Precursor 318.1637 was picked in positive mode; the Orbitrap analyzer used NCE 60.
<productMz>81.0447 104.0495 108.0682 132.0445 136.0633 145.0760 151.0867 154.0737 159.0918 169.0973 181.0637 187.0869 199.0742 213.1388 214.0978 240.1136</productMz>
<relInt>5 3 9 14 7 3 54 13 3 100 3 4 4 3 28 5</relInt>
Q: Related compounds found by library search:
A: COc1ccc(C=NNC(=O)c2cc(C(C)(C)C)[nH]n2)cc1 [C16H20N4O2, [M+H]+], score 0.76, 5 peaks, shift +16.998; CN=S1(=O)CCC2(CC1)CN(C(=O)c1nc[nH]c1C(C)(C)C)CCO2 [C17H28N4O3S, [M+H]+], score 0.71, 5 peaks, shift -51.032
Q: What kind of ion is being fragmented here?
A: [M+H]+
Q: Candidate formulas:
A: C17H23N3OS (+0.8 ppm), C15H25FNO3P (+2.6 ppm), C14H21F2N3O3 (+4.2 ppm), C8H24ClN7O4 (-4.4 ppm); 16 CHNOPSFCl formulas within 5 ppm
Q: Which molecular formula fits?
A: C17H23N3OS
Q: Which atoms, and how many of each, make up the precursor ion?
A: C17H24N3OS+
Q: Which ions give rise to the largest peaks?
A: 214.0978 C12H12N3O+, 151.0867 C8H11N2O+, 132.0445 C8H6NO+
Q: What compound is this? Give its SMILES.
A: CCSCc1cccc(NC(=O)c2cc(C(C)C)n(C)n2)c1
